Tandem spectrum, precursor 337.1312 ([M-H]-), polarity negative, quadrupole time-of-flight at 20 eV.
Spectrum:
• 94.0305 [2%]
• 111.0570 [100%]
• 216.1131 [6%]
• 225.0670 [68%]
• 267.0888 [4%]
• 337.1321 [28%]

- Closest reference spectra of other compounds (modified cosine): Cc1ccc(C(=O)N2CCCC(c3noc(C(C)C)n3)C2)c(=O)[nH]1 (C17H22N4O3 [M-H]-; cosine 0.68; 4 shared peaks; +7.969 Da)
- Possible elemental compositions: C15H27FO3S2 (-0.3 ppm), C11H24ClN6O2P (-0.6 ppm), C18H18N4O3 (+1.7 ppm), C18H26O2S2 (+3.1 ppm), C15H28ClO4P (-8.6 ppm); 54 CHNOPSFCl formulas within 10 ppm
- Top-ranked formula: C18H18N4O3
- Give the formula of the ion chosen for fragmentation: C18H17N4O3-
- Rings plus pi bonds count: 12
- What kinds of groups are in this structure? amide; benzene ring; pyridine
- SMILES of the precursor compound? CCCc1nc(C(NC(=O)c2ccc(O)nc2)c2ccccc2)no1
